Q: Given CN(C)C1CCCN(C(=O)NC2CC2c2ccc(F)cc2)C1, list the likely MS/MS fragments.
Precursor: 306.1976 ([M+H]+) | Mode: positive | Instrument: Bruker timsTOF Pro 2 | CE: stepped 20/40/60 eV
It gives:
(306.1982; 100) C17H25FN3O+
(84.0808; 99) C5H10N+
(155.1185; 39) C8H15N2O+
(261.1405; 38) C15H18FN2O+
(127.1235; 13) C7H15N2+
(135.0610; 7) C9H8F+
(110.0604; 7) C6H8NO+
(112.0760; 6) C6H10NO+
(115.0544; 4) C9H7+
(82.0649; 4) C5H8N+
(129.1391; 4) C7H17N2+
(109.0453; 3) C7H6F+
(112.0997; 3) C6H12N2+
(67.0542; 3) C5H7+
(133.0451; 2) C9H6F+
Collision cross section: 176.6
